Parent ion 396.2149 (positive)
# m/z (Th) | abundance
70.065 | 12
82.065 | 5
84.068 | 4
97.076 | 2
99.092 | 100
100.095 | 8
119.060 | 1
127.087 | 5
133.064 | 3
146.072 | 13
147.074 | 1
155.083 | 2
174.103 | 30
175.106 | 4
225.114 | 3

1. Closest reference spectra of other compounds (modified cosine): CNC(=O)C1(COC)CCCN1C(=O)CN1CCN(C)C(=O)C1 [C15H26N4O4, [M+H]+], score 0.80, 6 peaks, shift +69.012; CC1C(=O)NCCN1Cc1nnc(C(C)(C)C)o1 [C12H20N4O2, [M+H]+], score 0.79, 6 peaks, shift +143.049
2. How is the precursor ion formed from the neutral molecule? [M+H]+
3. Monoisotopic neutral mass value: 395.2070
4. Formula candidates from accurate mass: C13H30F4N5O2P (+0.8 ppm), C17H34NO7P (+0.8 ppm), C20H25N7O2 (+1.6 ppm), C20H27F6N (+7.2 ppm); 59 CHNOPSFCl formulas within 10 ppm
5. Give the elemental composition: C20H25N7O2
6. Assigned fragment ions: 225.114 C13H13N4+, 174.103 C10H12N3+, 146.072 C8H8N3+, 127.087 C6H11N2O+, 99.092 C5H11N2+, 84.068 C4H8N2+, 82.065 C5H8N+, 70.065 C4H8N+
7. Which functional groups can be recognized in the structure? amide; lactam; secondary amine; benzene ring; piperazine; imidazole
8. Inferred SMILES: C(CCn1c(NC(=O)C(C)N2CCNCC2=O)nc2ccccc21)n1ccnc1
9. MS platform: Bruker timsTOF Pro 2
10. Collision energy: 60 eV
11. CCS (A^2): 192.2
